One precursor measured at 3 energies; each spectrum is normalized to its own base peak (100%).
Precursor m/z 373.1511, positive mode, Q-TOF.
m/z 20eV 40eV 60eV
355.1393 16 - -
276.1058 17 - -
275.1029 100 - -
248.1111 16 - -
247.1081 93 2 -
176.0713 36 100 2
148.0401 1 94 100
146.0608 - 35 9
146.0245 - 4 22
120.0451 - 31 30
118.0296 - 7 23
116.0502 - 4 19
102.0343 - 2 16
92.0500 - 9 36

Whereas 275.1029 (C14H15N2O4+) is the most intense fragment under gentle conditions, 148.0401 (C8H6NO2+) prevails under harsh ones.
adduct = [M+H]+
fragments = 355.1393 C18H19N4O4+; 275.1029 C14H15N2O4+; 247.1081 C13H15N2O3+; 176.0713 C10H10NO2+; 148.0401 C8H6NO2+; 146.0608 C9H8NO+; 146.0245 C8H4NO2+; 120.0451 C7H6NO+
formula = C18H20N4O5
smiles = O(CC)c1cc(C#N)ccc1OCC(=O)N(C)CC(=O)Nc1cc(C)on1
